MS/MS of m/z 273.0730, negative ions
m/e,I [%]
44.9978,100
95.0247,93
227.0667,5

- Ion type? [M+HCOO]-
- Candidate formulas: C9H12N2O5 (+0.8 ppm), C12H17ClS (+3.7 ppm), C6H13FN2O6 (-4.2 ppm); 9 CHNOPSFCl formulas within 5 ppm
- Identify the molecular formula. C9H12N2O5
- Any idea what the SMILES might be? O=c1ncccn1C1OC(CO)C(O)C1O
- Compound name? Zebularine
- Instrument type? Orbitrap ID-X
- Which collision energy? NCE 20%
